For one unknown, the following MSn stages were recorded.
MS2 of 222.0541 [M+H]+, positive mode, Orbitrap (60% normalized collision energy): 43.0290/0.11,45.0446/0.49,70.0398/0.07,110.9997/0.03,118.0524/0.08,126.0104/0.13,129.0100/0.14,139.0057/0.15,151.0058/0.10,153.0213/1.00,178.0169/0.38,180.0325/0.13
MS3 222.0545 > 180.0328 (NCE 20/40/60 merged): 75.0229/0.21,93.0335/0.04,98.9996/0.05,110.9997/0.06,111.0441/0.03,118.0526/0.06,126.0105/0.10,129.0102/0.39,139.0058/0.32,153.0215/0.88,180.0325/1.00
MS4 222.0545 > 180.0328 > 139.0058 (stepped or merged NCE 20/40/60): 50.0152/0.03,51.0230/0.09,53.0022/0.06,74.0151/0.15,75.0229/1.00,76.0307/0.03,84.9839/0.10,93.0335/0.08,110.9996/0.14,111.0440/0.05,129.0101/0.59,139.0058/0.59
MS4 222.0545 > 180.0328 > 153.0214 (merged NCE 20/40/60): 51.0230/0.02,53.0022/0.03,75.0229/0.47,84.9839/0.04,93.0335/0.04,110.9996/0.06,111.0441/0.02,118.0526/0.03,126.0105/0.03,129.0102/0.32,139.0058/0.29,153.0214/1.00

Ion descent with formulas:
C9H9ClN5+ -(CH2N2)-> C8H7ClN3+ -(C2H3N)-> C6H4ClN2+
C9H9ClN5+ -(CH2N2)-> C8H7ClN3+ -(CHN)-> C7H6ClN2+
formula	C9H8ClN5
class	Triazines / Aminotriazines
smiles	Nc1ncnc(Nc2ccc(Cl)cc2)n1
name	Chlorazanil
